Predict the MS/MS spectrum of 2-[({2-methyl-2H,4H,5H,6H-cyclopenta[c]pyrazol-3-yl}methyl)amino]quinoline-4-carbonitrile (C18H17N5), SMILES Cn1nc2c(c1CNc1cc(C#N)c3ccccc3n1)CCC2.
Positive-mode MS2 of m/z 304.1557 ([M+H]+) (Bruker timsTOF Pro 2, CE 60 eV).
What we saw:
(77.0391 9)|(79.0547 4)|(80.0502 7)|(82.0655 3)|(83.0611 3)|
(91.0547 12)|(93.0578 9)|(94.0657 18)|(95.0620 18)|(106.0656 26)|
(107.0705 18)|(108.0805 5)|(119.0608 13)|(120.0682 10)|(123.0921 9)|
(126.0343 5)|(133.0761 3)|(135.0921 100)|(153.0452 30)|(182.0717 6)
CCS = 174.8
